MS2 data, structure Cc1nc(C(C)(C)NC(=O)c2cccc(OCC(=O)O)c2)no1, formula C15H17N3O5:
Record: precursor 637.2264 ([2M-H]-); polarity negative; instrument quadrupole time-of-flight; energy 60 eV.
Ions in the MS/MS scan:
strong (>30%): 260.1048 [C13H14N3O3-] 176.0726 [C10H10NO2-] 83.0259 [C3H3N2O-]
medium (5-30%): 218.0921 [C11H12N3O2-]
weak (<5%): 318.1094 [C15H16N3O5-]
CCS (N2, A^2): 234.9
